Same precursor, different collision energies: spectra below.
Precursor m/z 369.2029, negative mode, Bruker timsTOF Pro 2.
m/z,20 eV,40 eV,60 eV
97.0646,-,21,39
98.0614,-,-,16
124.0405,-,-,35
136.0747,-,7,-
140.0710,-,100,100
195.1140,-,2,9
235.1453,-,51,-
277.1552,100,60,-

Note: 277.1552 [C15H21N2O3-] is the top peak at low CE, replaced by 140.0710 [C7H10NO2-] once the energy is high.
Question: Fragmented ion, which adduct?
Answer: [M+HCOO]-
Question: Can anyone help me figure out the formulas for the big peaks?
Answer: 277.1552 C15H21N2O3-, 235.1453 C13H19N2O2-, 140.0710 C7H10NO2-, 124.0405 C6H6NO2-, 98.0614 C5H8NO-, 97.0646 C6H9O-
Question: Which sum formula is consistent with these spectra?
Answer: C17H28N2O4
Question: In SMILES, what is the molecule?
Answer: CCOC(=O)CC(C)(C)CC(=O)NC1CCC(=O)NC1C1CC1
